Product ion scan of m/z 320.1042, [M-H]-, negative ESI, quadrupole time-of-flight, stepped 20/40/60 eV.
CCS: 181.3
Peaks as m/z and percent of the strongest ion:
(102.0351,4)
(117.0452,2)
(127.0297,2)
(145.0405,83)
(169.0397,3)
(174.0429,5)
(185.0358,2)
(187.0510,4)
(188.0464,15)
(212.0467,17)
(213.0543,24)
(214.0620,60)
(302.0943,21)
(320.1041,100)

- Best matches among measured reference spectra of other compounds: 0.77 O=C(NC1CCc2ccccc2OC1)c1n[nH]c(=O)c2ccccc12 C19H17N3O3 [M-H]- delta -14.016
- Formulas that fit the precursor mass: C18H15N3O3 (+0.4 ppm), C16H17F2N3S (+1.1 ppm), C12H20ClN3O5 (+7.2 ppm); 52 CHNOPSFCl formulas within 10 ppm
- Identify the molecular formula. C18H15N3O3
- Any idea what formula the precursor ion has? C18H14N3O3-
- Formula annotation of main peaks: 302.0943 C18H12N3O2-, 214.0620 C11H8N3O2-, 145.0405 C8H5N2O-
- Annotated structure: O=C(NC1COc2ccccc2C1)c1n[nH]c(=O)c2ccccc12
